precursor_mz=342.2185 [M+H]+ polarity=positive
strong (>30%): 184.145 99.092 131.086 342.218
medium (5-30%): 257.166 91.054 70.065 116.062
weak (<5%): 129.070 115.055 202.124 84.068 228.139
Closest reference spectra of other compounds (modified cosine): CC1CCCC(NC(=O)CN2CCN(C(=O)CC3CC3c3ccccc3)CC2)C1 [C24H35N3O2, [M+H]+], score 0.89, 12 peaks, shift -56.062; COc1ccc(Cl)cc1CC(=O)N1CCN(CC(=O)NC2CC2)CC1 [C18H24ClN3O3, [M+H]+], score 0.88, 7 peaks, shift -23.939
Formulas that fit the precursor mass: C11H29FN7O2P (+2.3 ppm), C20H27N3O2 (+2.6 ppm), C13H24FN9O (+7.1 ppm), C13H32N3O5P (+9.6 ppm); 29 CHNOPSFCl formulas within 10 ppm
Suggest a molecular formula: C20H27N3O2
What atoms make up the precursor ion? C20H28N3O2+
What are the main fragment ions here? 257.166 C16H21N2O+, 184.145 C9H18N3O+, 131.086 C10H11+, 99.092 C5H11N2+, 91.054 C7H7+
Neutral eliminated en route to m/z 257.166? C4H7NO
Any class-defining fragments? 91.054 = benzyl/tropylium
Which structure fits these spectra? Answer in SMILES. O=C(CN1CCN(C(=O)Cc2ccc3c(c2)CCC3)CC1)NC1CC1
Instrument: Bruker timsTOF Pro 2
Collision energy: 20/40/60 eV combined
CCS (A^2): 189.2
